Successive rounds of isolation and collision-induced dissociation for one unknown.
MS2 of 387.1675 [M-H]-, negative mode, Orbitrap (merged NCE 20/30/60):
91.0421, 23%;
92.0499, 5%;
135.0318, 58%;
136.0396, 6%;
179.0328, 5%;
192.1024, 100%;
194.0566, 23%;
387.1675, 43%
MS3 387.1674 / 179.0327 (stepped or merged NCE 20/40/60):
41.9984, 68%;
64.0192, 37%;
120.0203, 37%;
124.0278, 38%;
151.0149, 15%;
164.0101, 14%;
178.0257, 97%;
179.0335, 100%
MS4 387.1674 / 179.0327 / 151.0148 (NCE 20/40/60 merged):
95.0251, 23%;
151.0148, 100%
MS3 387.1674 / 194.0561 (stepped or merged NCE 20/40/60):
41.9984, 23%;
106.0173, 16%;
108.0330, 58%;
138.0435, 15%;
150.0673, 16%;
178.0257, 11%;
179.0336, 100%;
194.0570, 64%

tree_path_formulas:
C19H23N4O5-, minus C12H18NO2 gives C7H5N3O3-, minus CH2N gives C6H3N2O3-
C19H23N4O5-, minus C11H15NO2 gives C8H8N3O3-
State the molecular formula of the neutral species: C19H24N4O5. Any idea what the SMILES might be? CCCCOC(=O)c1ccc(NC(=O)CNC(=O)c2cn(C)nc2OC)cc1.
